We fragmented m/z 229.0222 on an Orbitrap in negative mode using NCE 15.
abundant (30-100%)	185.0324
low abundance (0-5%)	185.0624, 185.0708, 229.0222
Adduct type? [M-H]-
What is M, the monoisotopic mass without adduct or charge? 230.0303
Formula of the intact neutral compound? C9H5F3N2O2
Major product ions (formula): 185.0324 C8H4F3N2-
Connectivity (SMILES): c1cccn2c(C(=O)O)c(C(F)(F)F)nc12
Which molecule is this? 2-(trifluoromethyl)imidazo[1,2-a]pyridine-3-carboxylic acid
